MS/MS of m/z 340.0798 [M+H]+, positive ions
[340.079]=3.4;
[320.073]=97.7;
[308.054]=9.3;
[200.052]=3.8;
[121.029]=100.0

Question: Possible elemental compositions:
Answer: C10H16F2N5O2PS (-1.5 ppm), C16H12F3NO4 (+2.0 ppm), C8H19F2N3O5S2 (-2.6 ppm), C14H17F4NS2 (-3.9 ppm), C11H10F5N5O2 (-8.7 ppm); 92 CHNOPSFCl formulas within 10 ppm
Question: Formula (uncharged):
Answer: C16H12F3NO4
Question: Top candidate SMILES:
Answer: COC(=O)c1cc(NC(=O)c2ccccc2OC(F)F)ccc1F
Question: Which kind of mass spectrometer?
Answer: Bruker timsTOF Pro 2
Question: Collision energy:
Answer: 20 eV
Question: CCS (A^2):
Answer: 174.5
